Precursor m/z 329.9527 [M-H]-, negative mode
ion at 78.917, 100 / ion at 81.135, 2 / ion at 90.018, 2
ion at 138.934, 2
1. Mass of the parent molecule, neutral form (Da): 330.9611
2. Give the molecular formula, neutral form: C12H11BrClNO3
3. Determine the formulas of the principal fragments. 78.917 Br-
4. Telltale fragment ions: 78.917 = bromide
5. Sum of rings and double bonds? 7
6. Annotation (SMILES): O=C(O)C1CCN(C(=O)c2ccc(Cl)cc2Br)C1
7. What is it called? 1-(2-bromo-4-chlorobenzoyl)pyrrolidine-3-carboxylic acid
8. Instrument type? Bruker timsTOF Pro 2
9. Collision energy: 60 eV
10. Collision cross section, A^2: 167.1
